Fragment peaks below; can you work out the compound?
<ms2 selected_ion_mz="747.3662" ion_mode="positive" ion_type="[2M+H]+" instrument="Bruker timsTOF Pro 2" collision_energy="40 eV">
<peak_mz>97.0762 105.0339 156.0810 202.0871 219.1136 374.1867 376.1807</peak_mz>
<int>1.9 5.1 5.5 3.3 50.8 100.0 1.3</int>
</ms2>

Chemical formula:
C23H23N3O2
SMILES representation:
N1(C(=O)c2ccccc2)CCC(C(=O)NC2(c3ccc(C#N)cc3)CCC2)C1
